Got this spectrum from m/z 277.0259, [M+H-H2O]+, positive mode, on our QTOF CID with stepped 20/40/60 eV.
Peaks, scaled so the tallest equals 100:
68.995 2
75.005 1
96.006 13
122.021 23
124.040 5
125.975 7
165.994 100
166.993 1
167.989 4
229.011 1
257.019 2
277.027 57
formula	C10H9F3N2O3S
smiles	O=C(O)C1CC1C(=O)NCc1nc(C(F)(F)F)cs1
